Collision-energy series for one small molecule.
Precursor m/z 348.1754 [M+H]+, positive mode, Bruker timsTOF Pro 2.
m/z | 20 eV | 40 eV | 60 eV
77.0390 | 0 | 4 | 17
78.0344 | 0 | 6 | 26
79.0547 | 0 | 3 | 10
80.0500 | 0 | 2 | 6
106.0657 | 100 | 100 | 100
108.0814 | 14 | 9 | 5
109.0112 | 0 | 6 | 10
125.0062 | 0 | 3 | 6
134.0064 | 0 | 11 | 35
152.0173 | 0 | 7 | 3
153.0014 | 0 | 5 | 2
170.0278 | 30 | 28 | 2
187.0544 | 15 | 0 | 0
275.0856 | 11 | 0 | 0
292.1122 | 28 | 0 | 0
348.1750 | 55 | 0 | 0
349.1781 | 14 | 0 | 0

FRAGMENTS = 292.1122 C14H18N3O2S+, 275.0856 C14H15N2O2S+, 170.0278 C7H8NO2S+, 134.0064 C7H4NS+, 109.0112 C6H5S+, 108.0814 C7H10N+, 106.0657 C7H8N+, 78.0344 C5H4N+
FORMULA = C18H25N3O2S
SMILES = CC(NCc1ccccc1S(=O)(=O)NC(C)(C)C)c1cccnc1
